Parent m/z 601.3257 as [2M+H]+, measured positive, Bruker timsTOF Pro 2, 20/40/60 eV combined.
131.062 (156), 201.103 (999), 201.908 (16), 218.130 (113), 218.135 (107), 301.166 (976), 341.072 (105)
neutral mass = 300.1586
formula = C16H20N4O2
smiles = CCCc1nc(C(NC(=O)NC2CC2)c2ccccc2)no1
